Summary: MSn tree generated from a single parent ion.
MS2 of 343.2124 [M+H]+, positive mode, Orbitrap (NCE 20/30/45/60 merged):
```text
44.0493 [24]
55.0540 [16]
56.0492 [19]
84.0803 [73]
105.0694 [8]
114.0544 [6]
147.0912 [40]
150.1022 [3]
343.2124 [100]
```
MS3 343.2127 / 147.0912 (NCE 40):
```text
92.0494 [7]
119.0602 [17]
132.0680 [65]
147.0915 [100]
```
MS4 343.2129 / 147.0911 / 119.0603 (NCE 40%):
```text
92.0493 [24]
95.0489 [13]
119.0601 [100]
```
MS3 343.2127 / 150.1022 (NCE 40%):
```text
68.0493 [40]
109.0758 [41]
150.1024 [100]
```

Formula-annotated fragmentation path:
C19H27N4O2+, minus C10H16N2O2 gives C9H11N2+, minus C2H4 gives C7H7N2+
Question: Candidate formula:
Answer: C19H26N4O2
Question: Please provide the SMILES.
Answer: CCc1nc2ccccc2n1C1CCN(C(=O)C(C)NC(C)=O)CC1
